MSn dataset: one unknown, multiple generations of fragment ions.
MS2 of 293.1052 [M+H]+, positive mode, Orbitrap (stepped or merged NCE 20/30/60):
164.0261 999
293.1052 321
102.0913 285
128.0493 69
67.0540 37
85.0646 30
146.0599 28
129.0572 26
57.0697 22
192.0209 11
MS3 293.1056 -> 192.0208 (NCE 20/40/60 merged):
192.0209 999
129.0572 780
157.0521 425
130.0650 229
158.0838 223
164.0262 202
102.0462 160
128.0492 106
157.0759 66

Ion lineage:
C15H18ClN2O2+ -(C5H11NO)-> C10H7ClNO+
Formula: C15H17ClN2O2
Smiles: O=C(Cc1c[nH]c2cc(Cl)ccc12)NCC1CCOC1
